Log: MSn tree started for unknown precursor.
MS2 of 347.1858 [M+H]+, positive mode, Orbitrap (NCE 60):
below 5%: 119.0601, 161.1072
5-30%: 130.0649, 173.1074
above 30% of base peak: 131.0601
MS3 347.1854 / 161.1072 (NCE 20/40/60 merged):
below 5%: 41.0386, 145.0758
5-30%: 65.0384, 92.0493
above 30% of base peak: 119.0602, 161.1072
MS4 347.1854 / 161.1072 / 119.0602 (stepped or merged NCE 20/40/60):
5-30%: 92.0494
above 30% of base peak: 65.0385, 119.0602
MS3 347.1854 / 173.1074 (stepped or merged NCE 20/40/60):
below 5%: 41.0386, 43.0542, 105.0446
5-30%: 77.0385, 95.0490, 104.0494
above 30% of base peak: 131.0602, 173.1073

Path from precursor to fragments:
C21H23N4O+, minus C11H10N2O gives C10H13N2+, minus C3H6 gives C7H7N2+
C21H23N4O+, minus C10H10N2O gives C11H13N2+
Question: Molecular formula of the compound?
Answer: C21H22N4O
Question: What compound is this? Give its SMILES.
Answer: C(C(=O)NCc1ccc2c(c1)ncn2C(C)C)c1c[nH]c2ccccc12
Question: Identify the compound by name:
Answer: 2-(1H-INDOL-3-YL)-N-{[1-(PROPAN-2-YL)-1H-1,3-BENZODIAZOL-5-YL]METHYL}ACETAMIDE
